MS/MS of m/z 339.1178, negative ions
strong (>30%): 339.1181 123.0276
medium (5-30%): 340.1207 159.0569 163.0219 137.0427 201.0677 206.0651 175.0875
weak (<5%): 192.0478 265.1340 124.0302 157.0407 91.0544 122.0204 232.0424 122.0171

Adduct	[M-H]-
Candidate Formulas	C19H20N2O2S (+1.6 ppm), C14H21ClN6S (+4.1 ppm), C16H24N2O2S2 (-8.4 ppm), C16H16N6O3 (-9.7 ppm); 71 CHNOPSFCl formulas within 10 ppm
Formula	C19H20N2O2S
Fragments	201.0677 C11H9N2O2-; 163.0219 C9H7OS-; 159.0569 C9H7N2O-; 137.0427 C8H9S-; 123.0276 C7H7S-
Groups	amide; thioether; benzene ring
Smiles	CC(=O)N1CCc2cc(NC(=O)CSc3ccc(C)cc3)ccc21
Name	N-(1-acetyl-2,3-dihydro-1H-indol-5-yl)-2-[(4-methylphenyl)sulfanyl]acetamide
Instrument	Bruker timsTOF Pro 2
Collision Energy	20/40/60 eV combined
Ccs	192.3
